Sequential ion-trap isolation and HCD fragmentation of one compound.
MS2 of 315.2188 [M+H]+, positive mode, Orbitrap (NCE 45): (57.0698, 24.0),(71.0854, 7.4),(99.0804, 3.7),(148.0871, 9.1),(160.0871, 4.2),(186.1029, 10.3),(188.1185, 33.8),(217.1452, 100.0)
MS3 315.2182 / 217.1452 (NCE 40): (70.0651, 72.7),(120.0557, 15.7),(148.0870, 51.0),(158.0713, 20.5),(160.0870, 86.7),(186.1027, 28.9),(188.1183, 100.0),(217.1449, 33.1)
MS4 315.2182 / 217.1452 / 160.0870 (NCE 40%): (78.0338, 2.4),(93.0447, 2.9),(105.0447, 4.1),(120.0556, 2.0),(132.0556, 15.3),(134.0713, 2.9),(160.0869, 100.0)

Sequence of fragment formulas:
C18H27N4O+, minus C6H10O gives C12H17N4+, minus C3H7N gives C9H10N3+
{"formula": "C18H26N4O", "smiles": "CCn1c(C2CCN(C(=O)CC(C)(C)C)C2)nc2cccnc21", "name": "1-(3-{3-ETHYL-3H-IMIDAZO[4,5-B]PYRIDIN-2-YL}PYRROLIDIN-1-YL)-3,3-DIMETHYLBUTAN-1-ONE"}
